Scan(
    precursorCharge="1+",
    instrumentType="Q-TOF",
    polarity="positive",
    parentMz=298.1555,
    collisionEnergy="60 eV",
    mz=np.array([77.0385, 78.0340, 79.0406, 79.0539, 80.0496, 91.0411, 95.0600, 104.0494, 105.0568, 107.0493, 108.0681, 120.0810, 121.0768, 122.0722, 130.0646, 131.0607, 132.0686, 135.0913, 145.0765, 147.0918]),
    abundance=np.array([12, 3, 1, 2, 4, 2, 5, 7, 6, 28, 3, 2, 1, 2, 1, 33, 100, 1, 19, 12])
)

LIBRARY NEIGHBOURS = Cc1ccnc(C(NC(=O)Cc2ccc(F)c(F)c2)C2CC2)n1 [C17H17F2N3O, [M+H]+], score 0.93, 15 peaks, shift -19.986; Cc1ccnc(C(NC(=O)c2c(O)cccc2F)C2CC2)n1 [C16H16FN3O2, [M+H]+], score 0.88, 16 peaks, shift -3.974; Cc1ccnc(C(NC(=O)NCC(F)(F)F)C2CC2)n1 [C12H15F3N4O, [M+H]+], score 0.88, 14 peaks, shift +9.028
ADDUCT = [M+H]+
CANDIDATE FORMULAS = C12H22F3N3S (-1.4 ppm), C17H19N3O2 (+1.7 ppm), C12H19F4N3O (+6.1 ppm), C12H25FNO4P (-7.7 ppm), C15H18F3N3 (+9.9 ppm); 23 CHNOPSFCl formulas within 10 ppm
FORMULA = C17H19N3O2
PRECURSOR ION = C17H20N3O2+
DIAGNOSTIC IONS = 107.0493 = hydroxybenzyl; 77.0385 = phenyl
SMILES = Cc1ccnc(C(NC(=O)Cc2ccc(O)cc2)C2CC2)n1
